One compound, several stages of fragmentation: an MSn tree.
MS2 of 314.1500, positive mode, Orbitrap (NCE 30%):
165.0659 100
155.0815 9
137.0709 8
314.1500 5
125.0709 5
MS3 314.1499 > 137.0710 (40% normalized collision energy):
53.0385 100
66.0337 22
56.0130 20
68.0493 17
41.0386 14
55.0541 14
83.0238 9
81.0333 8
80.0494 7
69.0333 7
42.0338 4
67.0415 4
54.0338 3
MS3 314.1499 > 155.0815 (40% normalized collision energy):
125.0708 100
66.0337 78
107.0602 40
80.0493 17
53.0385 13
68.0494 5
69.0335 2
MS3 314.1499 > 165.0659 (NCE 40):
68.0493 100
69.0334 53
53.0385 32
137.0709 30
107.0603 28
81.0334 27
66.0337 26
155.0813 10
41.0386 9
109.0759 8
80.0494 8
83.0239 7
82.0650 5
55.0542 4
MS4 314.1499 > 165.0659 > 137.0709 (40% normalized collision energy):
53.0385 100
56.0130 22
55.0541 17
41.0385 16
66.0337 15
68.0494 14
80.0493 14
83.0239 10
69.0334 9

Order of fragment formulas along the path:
C17H20N3O3+ -(C10H11NO2)-> C7H9N2O+
C17H20N3O3+ -(C9H11NO)-> C8H9N2O2+ -(CO)-> C7H9N2O+
1. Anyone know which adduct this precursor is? [M+H]+
2. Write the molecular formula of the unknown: C17H19N3O3
3. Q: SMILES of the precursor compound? Cc1ncn(CC(=O)NCC2COc3ccccc32)c(=O)c1C
